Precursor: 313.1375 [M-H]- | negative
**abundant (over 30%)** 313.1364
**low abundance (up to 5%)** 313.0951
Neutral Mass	314.1453
Candidate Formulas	C18H22N2OS (-1.6 ppm), C12H25Cl2FN4 (+2.4 ppm), C13H22F4N2S (+2.5 ppm), C13H25F2O4P (-3.4 ppm); 18 CHNOPSFCl formulas within 5 ppm
Formula	C18H22N2OS
Instrument	Orbitrap ID-X
Collision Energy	NCE 20%
